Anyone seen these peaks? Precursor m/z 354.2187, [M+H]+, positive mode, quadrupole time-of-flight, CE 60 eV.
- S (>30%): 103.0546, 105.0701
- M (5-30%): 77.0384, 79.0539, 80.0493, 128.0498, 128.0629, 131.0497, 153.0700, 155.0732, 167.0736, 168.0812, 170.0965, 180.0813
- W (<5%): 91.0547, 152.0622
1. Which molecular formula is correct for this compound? C21H27N3O2
2. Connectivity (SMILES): c1cccc(CCn2cccc2C(=O)N2CCC(CNC(C)=O)CC2)c1
